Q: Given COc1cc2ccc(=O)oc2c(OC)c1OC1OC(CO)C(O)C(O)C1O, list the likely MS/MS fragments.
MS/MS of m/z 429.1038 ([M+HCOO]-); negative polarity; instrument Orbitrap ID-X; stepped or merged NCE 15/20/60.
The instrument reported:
strong (>30%): 221.045 [C11H9O5-]
medium (5-30%): 44.998 [CHO2-] 190.998 206.021 [C10H6O5-]
weak (<5%): 163.003 207.050
